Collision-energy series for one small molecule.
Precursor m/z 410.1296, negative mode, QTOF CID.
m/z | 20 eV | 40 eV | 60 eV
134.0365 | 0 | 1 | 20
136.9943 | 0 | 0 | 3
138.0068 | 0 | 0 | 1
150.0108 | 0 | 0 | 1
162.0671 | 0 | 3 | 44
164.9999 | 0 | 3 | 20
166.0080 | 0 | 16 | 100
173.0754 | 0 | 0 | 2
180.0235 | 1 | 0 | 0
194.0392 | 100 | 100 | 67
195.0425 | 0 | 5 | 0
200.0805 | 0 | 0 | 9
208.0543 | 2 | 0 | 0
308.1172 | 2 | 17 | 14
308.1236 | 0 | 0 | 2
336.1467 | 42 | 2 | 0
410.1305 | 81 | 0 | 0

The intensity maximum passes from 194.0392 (C8H8N3OS-) at low energy to 166.0080 (C6H4N3OS-) at high energy.
{"adduct": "[M-H]-", "formula": "C20H21N5O3S", "smiles": "c1(NC(=O)CSc2nnc(-c3ccco3)n2CC)cccc(N2CCCC2=O)c1"}
